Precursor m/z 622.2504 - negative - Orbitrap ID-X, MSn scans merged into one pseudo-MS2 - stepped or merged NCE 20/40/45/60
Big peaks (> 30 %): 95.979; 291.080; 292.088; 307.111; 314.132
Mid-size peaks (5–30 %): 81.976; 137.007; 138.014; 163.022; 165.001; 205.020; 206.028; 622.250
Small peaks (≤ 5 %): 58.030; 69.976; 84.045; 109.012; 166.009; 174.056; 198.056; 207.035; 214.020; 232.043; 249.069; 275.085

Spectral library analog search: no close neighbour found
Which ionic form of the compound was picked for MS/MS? [M-H]-
Neutral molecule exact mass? 623.2600
Molecular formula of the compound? C32H41N5O4S2
Compound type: Benzene and substituted derivatives / Toluenes
Functional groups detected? amide; methoxy; secondary amine; benzene ring; piperazine; thiazole
Compound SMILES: COc1cc(C)c(Sc2cnc(NC(=O)c3ccc(CNC(C)C(C)(C)C)cc3)s2)cc1C(=O)N1CCN(C(C)=O)CC1
